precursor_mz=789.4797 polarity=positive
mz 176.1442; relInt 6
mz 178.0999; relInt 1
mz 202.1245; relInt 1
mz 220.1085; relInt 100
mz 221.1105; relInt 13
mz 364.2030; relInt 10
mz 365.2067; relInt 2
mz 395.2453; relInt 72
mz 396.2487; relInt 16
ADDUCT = [2M+H]+
FORMULA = C23H30N4O2
FRAGMENTS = 395.2453 C23H31N4O2+, 364.2030 C22H26N3O2+, 220.1085 C11H14N3O2+
GROUPS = amide, lactam, benzene ring, piperidine, pyrazole
SMILES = CN1C(=O)CCC(C(=O)N2CCC(Cc3ccccc3)CC2)C1c1cnn(C)c1
INSTRUMENT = Bruker timsTOF Pro 2
COLLISION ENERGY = 40 eV
CCS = 286.4
